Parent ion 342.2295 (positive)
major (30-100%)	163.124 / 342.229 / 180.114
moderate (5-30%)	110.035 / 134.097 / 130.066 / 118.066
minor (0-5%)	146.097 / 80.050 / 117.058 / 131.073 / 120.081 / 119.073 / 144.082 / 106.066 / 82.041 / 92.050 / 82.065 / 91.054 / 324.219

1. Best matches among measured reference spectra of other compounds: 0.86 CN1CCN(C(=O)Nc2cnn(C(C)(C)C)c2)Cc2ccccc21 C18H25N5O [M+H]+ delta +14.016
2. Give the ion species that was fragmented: [M+H]+
3. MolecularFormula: C19H27N5O
4. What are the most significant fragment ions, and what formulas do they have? 180.114 C9H14N3O+; 163.124 C10H15N2+; 146.097 C10H12N+; 134.097 C9H12N+; 130.066 C9H8N+; 118.066 C8H8N+; 110.035 C4H4N3O+; 80.050 C5H6N+
5. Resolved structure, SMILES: CC(C)CCn1ccc(NC(=O)N2CCC(c3ccncc3)CC2)n1
6. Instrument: Bruker timsTOF Pro 2
7. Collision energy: stepped 20/40/60 eV
8. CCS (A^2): 196.9
